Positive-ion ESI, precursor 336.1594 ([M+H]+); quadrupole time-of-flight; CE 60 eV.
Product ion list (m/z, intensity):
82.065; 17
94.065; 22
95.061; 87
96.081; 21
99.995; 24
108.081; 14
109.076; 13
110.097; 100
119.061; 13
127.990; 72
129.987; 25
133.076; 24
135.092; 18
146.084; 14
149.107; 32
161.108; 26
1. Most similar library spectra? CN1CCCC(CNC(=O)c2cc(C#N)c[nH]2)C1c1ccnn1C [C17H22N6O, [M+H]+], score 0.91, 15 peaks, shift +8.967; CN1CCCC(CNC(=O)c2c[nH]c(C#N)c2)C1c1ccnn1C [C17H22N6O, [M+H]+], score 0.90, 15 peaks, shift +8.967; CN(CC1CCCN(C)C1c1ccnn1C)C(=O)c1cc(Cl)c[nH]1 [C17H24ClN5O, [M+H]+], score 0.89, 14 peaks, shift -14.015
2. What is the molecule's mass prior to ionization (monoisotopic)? 335.1513
3. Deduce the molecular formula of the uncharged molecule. C16H22ClN5O
4. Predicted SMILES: CN1CCCC(CNC(=O)c2cc(Cl)c[nH]2)C1c1ccnn1C
